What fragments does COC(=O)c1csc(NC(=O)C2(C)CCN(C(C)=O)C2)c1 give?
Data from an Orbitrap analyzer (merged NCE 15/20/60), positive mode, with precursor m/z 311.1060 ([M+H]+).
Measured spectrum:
{"masses": [55.0540, 67.0539, 82.0648, 84.0805, 126.0911, 172.0966, 279.0800, 297.0905, 311.1061], "heights": [27, 23, 21, 999, 245, 41, 100, 120, 246], "assignment": ["C4H7+", "C5H7+", "C5H8N+", "C5H10N+", "C7H12NO+", "", "C13H15N2O3S+", "C13H17N2O4S+", "C14H19N2O4S+"]}
